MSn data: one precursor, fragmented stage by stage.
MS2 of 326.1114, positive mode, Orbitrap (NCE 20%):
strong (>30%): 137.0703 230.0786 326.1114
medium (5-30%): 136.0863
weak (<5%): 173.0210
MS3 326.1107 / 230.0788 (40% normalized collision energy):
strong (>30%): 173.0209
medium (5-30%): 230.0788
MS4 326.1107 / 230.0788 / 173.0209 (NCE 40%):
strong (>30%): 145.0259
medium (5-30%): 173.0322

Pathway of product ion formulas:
C15H15F3N3O2+, minus C4H4N2O gives C11H11F3NO+, minus C3H7N gives C8H4F3O+
Question: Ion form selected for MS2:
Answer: [M+H]+
Question: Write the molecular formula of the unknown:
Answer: C15H14F3N3O2
Question: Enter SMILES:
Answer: O=C(NCCCn1ncccc1=O)c1ccc(C(F)(F)F)cc1
